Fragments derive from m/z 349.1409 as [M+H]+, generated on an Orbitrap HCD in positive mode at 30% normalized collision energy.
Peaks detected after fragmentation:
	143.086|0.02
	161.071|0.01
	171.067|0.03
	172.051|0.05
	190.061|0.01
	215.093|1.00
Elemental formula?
C18H16N6O2
Elucidated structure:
C(CNC(=O)c1cnn(-c2ccccc2)n1)n1cc(-c2ccco2)cn1
